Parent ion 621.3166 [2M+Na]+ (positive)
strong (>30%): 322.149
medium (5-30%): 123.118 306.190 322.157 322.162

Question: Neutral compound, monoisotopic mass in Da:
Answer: 299.1634
Question: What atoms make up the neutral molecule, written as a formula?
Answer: C17H21N3O2
Question: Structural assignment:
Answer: C(c1ccccc1)C(CO)NC(=O)Nc1ccc(C)nc1C
Question: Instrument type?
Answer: Bruker timsTOF Pro 2
Question: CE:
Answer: 20 eV
Question: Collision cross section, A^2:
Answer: 251.6
